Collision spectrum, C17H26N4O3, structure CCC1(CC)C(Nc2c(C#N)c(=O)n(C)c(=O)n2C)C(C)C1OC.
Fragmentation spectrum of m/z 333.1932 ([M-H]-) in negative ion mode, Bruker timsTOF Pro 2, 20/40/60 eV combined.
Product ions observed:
79.0309: 7; 105.0464: 15 "C6H5N2-"; 164.0472: 9 "C7H6N3O2-"; 189.0419: 5 "C8H5N4O2-"; 219.0891: 53 "C10H11N4O2-"; 261.1366: 4 "C13H17N4O2-"; 301.1678: 8 "C16H21N4O2-"; 333.1939: 100 "C17H25N4O3-"
Ion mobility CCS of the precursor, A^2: 182.3
